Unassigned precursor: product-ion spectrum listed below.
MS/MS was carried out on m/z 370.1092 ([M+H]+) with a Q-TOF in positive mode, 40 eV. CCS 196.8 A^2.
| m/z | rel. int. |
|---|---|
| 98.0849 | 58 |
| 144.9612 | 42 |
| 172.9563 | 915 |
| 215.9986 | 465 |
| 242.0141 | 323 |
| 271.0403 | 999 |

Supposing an [M+H]+ ion, M works out to 370.1092 - 1.0073 = 369.1019 Da.
formula_candidates=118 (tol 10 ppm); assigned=C17H21Cl2N3O2; error=+2.3 ppm; rdbe=8
Going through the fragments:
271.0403 C12H13Cl2N2O+, loss of C5H9NO
242.0141 C11H10Cl2NO+, loss of C6H12N2O
215.9986 C9H8Cl2NO+, loss of C8H14N2O
172.9563 C7H3Cl2O+, loss of C10H19N3O
144.9612 C6H3Cl2+, loss of C11H19N3O2
98.0849 C5H10N2+, loss of C12H12Cl2NO2
Fragment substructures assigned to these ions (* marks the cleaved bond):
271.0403 *CN1CCN(C(=O)c2cc(Cl)cc(Cl)c2)CC1
242.0141 *CCN(CC*)C(=O)c1cc(Cl)cc(Cl)c1
172.9563 *C(=O)c1cc(Cl)cc(Cl)c1
144.9612 *c1cc(Cl)cc(Cl)c1
Candidate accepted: O=C(CN1CCN(C(=O)c2cc(Cl)cc(Cl)c2)CC1)N1CCCC1, C17H21Cl2N3O2.
